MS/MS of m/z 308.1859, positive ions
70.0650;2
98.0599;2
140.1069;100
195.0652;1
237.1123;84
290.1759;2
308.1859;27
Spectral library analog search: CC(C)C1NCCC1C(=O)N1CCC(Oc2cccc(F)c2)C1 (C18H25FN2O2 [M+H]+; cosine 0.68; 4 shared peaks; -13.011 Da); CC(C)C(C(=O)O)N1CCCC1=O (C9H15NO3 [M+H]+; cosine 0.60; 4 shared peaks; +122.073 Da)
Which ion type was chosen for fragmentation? [M+H]+
Neutral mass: 307.1784
Formula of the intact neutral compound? C17H25NO4
What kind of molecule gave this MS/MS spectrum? Organooxygen compounds / Carbonyl compounds
Identity: Buflomedil
Connectivity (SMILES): COc1cc(OC)c(C(=O)CCCN2CCCC2)c(OC)c1
Instrument: Orbitrap ID-X
Energy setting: NCE 20
